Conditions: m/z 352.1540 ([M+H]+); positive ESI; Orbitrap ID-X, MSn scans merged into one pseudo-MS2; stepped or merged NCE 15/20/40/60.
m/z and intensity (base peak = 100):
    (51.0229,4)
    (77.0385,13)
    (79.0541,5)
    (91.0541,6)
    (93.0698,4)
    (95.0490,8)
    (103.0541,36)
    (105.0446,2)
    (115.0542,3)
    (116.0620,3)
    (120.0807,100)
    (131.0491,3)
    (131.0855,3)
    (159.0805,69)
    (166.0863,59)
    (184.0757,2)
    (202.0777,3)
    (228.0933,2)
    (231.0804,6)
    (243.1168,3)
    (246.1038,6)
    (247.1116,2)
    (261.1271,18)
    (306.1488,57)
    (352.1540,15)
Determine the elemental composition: C21H21NO4. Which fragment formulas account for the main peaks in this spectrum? 166.0863 C9H12NO2+, 159.0805 C11H11O+, 120.0807 C8H10N+. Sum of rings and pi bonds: 12. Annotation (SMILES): Cc1cc2occ(CC(=O)NC(Cc3ccccc3)C(=O)O)c2cc1C.
